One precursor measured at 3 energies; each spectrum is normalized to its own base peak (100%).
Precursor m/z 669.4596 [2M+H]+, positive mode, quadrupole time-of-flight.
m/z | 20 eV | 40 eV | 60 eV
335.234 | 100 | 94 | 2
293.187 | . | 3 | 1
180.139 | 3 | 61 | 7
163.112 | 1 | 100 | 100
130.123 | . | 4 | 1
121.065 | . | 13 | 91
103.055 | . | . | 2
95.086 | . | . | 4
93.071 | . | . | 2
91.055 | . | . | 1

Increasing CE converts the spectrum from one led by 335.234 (C19H31N2O3+) to one led by 163.112 (C11H15O+).
{"fragments": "335.234 C19H31N2O3+, 180.139 C11H18NO+, 163.112 C11H15O+, 121.065 C8H9O+", "formula": "C19H30N2O3", "smiles": "c1cc(OC(C)C)ccc1CCNC(=O)NC1CCC(CO)CC1"}
